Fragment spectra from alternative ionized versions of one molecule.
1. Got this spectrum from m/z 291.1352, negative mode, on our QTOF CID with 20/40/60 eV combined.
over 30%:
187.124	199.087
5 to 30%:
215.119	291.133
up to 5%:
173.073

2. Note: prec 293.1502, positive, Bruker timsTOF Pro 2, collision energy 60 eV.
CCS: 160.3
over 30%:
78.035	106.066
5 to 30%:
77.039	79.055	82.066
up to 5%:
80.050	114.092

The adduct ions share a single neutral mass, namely 292.1425 from 291.1352 as [M-H]-, 292.1429 from 293.1502 as [M+H]+.
What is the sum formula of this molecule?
C15H20N2O4
Annotated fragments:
from the [M+H]+ precursor, 106.066 C7H8N+; 82.066 C5H8N+; 79.055 C6H7+; 78.035 C5H4N+; 77.039 C6H5+
Name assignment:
1-(3-ethylpyridine-2-carbonyl)-2-(methoxymethyl)pyrrolidine-2-carboxylic acid
Elucidated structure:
CCc1cccnc1C(=O)N1CCCC1(COC)C(=O)O
